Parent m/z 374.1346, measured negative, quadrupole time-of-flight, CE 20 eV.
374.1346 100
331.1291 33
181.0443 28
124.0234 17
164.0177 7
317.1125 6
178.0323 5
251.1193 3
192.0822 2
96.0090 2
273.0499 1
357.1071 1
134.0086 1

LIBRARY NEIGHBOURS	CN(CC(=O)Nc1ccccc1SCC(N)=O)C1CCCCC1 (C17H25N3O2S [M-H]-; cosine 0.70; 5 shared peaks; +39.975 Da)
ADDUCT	[M-H]-
FORMULA	C19H22FN3O2S
SMILES	CC(C)N(CC(=O)Nc1ccccc1SCC(N)=O)c1ccc(F)cc1
NAME	2-[(2-{2-[(4-fluorophenyl)(propan-2-yl)amino]acetamido}phenyl)sulfanyl]acetamide
